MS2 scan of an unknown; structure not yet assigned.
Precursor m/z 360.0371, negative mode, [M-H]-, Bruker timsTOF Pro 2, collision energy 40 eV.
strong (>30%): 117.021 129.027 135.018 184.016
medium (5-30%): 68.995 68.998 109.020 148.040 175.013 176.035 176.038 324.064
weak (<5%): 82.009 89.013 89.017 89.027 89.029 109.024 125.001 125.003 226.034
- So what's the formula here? C14H11ClF3N3O3
- Functional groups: ester, amide, methoxy, benzene ring, pyrazole, trifluoromethyl, aryl chloride
- Proper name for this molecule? methyl 4-chloro-3-{2-[3-(trifluoromethyl)-1H-pyrazol-1-yl]acetamido}benzoate
- Candidate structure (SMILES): COC(=O)c1ccc(Cl)c(NC(=O)Cn2ccc(C(F)(F)F)n2)c1
